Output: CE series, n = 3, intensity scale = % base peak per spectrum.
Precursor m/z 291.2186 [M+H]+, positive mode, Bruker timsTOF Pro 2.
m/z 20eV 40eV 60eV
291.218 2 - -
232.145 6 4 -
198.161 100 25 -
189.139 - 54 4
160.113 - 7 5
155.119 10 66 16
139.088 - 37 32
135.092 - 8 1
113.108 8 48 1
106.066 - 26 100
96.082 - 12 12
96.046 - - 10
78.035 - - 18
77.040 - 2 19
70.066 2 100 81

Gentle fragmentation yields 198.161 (C10H20N3O+) as the main ion, while stronger fragmentation makes 106.066 (C7H8N+) the main ion.
Main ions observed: 198.161 C10H20N3O+, 189.139 C12H17N2+, 155.119 C8H15N2O+, 139.088 C7H11N2O+, 113.108 C6H13N2+, 106.066 C7H8N+, 96.082 C6H10N+, 96.046 C5H6NO+. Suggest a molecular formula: C16H26N4O. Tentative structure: CCCNC(=O)NC1CCN(CCc2ccncc2)CC1.
